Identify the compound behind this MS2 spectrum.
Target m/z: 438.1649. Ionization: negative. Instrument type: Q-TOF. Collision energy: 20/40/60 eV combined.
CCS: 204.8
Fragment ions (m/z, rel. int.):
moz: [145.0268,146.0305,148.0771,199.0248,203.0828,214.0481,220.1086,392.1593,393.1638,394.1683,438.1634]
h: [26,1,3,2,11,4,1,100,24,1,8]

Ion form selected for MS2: [M+HCOO]-. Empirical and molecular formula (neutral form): C20H22F3N3O2. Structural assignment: CC(NC(=O)NCc1ccc(C(=O)N(C)C)cc1)c1ccc(C(F)(F)F)cc1.
